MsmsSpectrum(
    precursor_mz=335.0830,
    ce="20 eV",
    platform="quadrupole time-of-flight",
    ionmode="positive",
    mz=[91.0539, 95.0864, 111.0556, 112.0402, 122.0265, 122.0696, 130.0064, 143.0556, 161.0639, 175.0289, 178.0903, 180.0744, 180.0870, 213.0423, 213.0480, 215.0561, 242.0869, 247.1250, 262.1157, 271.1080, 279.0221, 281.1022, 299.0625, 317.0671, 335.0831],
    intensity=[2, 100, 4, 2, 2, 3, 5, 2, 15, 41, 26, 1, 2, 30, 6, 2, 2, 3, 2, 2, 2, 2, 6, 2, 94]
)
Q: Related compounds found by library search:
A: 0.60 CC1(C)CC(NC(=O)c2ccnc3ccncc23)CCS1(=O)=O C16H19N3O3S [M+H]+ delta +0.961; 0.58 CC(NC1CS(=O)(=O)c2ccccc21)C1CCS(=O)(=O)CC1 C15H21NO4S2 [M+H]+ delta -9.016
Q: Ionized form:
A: [M+H]+
Q: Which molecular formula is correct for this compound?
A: C13H19ClN2O4S
Q: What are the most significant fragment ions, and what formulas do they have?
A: 213.0423 C9H10ClN2O2+; 178.0903 C7H16NO2S+; 161.0639 C7H13O2S+; 130.0064 C5H5ClNO+; 95.0864 C7H11+
Q: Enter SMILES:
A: C1(C)(C)CC(NC(=O)Cc2c(C)noc2Cl)CCS1(=O)=O
